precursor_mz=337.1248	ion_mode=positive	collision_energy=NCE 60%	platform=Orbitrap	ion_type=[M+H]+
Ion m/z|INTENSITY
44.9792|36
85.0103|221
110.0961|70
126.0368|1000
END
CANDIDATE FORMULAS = C16H21ClN4S (-0.1 ppm), C21H20O2S (-2.6 ppm), C19H19F3S (+4.7 ppm); 34 CHNOPSFCl formulas within 5 ppm
FORMULA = C16H21ClN4S
RDBE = 8
SMILES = Cc1nc(C)c(CN2C3CCC2CC(n2cc(Cl)cn2)C3)s1
